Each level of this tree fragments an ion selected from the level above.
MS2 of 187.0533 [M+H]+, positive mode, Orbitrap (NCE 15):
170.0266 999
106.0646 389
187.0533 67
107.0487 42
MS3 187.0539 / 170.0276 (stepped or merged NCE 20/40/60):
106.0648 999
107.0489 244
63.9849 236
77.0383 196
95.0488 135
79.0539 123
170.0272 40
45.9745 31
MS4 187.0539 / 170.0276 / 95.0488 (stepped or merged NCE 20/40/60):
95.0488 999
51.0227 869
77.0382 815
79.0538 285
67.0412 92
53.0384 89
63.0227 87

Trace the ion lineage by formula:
C7H11N2O2S+, minus H3N gives C7H8NO2S+
What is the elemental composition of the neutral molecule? C7H10N2O2S. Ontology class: Benzenesulfonamides. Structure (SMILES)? NCc1ccc(S(N)(=O)=O)cc1. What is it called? mafenide.
